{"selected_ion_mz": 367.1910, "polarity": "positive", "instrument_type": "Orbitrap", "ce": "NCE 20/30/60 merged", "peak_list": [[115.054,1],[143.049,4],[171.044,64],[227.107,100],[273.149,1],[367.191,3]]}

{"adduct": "[M+H]+", "candidate_formulas": "C14H28FN4O4P (+1.4 ppm), C16H23F5N4 (-1.5 ppm), C23H26O4 (+1.7 ppm), C15H27F5O4 (+2.1 ppm), C14H31N4O3PS (-4.7 ppm); 26 CHNOPSFCl formulas within 5 ppm", "formula": "C23H26O4", "fragments": "227.107 C15H15O2+; 171.044 C11H7O2+; 143.049 C10H7O+", "class": "Organoheterocyclic compounds > Benzopyrans > 1-benzopyrans", "smiles": "CC1(C)CC(=O)C(C2C3=C(CC(C)(C)CC3=O)Oc3ccccc32)C(=O)C1"}
